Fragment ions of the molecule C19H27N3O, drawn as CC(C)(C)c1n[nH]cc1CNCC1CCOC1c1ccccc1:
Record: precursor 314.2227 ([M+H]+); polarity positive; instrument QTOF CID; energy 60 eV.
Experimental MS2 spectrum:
strong (>30%): 95.061 122.085
medium (5-30%): 83.061 121.077 137.108
weak (<5%): 81.045 107.062 109.076
CCS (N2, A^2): 177.5
